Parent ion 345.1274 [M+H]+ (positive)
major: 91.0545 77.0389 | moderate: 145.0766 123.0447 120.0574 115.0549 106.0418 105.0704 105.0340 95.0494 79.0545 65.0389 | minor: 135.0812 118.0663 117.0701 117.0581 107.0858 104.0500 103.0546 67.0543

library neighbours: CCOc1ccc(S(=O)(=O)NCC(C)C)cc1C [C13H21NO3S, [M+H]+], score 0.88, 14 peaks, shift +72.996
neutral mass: 344.1195
formula: C18H20N2O3S
diagnostic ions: 77.0389 = phenyl
rdbe: 10
smiles: c1cccc(C2=NCCN2S(=O)(=O)c2ccc(OCC)c(C)c2)c1
instrument: Bruker timsTOF Pro 2
collision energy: 60 eV
ccs: 178.4
